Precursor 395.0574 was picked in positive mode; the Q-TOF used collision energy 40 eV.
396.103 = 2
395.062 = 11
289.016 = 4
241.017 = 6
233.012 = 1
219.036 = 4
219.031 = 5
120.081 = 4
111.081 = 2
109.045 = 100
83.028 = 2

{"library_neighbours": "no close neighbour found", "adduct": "[M+Na]+", "candidate_formulas": "C19H14ClFN2O3 (+1.3 ppm), C12H8F4N8O2 (-6.6 ppm), C12H13FN6O5S (+8.0 ppm); 171 CHNOPSFCl formulas within 10 ppm", "formula": "C19H14ClFN2O3", "fragments": "289.016 C17H6ClN2O+; 109.045 C7H6F+", "smiles": "Cc1cc(=O)c(C(=O)OCc2ccccc2F)nn1-c1ccc(Cl)cc1"}
